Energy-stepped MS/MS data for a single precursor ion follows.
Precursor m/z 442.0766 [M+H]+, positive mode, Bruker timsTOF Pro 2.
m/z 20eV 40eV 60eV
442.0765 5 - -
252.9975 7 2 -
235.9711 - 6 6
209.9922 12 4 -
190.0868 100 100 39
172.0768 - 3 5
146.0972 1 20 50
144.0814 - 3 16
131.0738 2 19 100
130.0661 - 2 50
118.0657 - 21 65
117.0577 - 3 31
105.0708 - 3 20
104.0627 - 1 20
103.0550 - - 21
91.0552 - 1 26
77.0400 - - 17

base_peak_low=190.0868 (C11H12NO2+); base_peak_high=131.0738 (C9H9N+)
1. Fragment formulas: 209.9922 C9H9BrN+, 190.0868 C11H12NO2+, 146.0972 C10H12N+, 144.0814 C10H10N+, 131.0738 C9H9N+, 130.0661 C9H8N+, 118.0657 C8H8N+, 117.0577 C8H7N+
2. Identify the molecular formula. C21H20BrN3O3
3. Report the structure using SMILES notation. Cc1c(Br)ccc2[nH]c(C(=O)NC(C)c3cccc(N4CCOC4=O)c3)cc12
